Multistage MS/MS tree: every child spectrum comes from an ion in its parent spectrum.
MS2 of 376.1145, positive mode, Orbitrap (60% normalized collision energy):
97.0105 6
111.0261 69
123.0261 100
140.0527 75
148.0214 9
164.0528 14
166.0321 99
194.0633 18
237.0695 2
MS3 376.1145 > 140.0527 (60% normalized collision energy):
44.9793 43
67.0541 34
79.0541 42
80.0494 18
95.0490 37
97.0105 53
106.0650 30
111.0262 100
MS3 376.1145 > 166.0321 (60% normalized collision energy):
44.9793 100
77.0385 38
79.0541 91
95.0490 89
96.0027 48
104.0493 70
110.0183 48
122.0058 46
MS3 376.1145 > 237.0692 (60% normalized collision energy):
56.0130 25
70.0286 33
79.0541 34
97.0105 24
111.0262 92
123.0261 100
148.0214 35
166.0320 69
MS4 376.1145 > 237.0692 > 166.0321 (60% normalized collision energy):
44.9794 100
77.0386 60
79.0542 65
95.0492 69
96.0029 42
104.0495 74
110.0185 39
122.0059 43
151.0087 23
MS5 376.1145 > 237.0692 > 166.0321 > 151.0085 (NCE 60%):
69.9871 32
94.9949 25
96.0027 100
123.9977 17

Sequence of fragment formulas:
C18H22N3O2S2+ -(C11H12N2O2S)-> C7H10NS+
C18H22N3O2S2+ -(C10H14N2OS)-> C8H8NOS+
C18H22N3O2S2+ -(C7H9NS)-> C11H13N2O2S+ -(C3H5NO)-> C8H8NOS+ -(CH3)-> C7H5NOS+
Which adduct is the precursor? [M+H]+. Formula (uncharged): C18H21N3O2S2. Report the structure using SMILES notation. O=C(CCNC(=O)N1CCc2sccc2C1)N1CCc2sccc2C1.
